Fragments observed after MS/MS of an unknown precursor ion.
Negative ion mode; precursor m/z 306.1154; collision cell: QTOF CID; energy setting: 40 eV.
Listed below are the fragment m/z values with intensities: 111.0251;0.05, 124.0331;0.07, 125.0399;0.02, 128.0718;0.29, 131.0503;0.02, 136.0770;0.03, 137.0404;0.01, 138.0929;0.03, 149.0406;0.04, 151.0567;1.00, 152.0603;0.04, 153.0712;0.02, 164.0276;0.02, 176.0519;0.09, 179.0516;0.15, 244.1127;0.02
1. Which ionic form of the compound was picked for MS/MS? [M-H]-
2. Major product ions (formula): 179.0516 C10H8FO2-, 176.0519 C10H7FNO-, 151.0567 C9H8FO-, 149.0406 C9H6FO-, 128.0718 C6H10NO2-, 124.0331 C7H5FO-, 111.0251 C6H4FO-
3. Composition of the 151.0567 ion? C9H8FO-
4. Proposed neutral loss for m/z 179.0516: C6H9NO2
5. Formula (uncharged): C16H18FNO4
6. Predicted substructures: carboxylic acid; amide; benzene ring; aryl fluoride
7. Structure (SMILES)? O=C(NC(CC1CC1)C(=O)O)C1COc2cc(F)ccc2C1
8. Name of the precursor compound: 3-cyclopropyl-2-[(7-fluoro-3,4-dihydro-2H-1-benzopyran-3-yl)formamido]propanoic acid
